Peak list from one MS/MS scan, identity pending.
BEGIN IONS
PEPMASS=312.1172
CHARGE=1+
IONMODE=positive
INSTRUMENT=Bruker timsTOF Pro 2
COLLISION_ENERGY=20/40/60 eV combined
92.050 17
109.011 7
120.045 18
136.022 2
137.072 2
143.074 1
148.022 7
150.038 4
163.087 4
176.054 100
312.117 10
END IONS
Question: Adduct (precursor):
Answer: [M+H]+
Question: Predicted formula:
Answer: C17H17N3OS
Question: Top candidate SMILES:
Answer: c1cccc2sc(CC(C)NC(=O)c3cccnc3C)nc12
